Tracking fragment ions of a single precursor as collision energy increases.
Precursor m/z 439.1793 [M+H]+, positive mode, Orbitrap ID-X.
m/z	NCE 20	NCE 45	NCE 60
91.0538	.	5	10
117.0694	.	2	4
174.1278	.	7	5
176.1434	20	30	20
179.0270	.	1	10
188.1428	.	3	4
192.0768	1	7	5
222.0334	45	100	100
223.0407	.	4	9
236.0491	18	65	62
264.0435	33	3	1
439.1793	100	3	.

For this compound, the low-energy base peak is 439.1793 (C23H27N4O3S+) and the high-energy base peak is 222.0334 (C9H8N3O2S+).
{"fragments": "264.0435 C11H10N3O3S+; 236.0491 C10H10N3O2S+; 222.0334 C9H8N3O2S+; 176.1434 C12H18N+; 91.0538 C7H7+", "formula": "C23H26N4O3S", "smiles": "Cn1c(=O)c2c(SCC(=O)N3CCC(Cc4ccccc4)CC3)ccnc2n(C)c1=O"}
